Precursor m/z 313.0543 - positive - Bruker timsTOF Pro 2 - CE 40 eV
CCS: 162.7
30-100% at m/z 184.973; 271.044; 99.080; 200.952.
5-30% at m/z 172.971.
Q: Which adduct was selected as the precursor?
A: [M+H]+
Q: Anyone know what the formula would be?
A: C13H17BrN2O2
Q: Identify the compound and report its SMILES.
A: c1nc(N(CC2CCOCC2)C(C)=O)ccc1Br
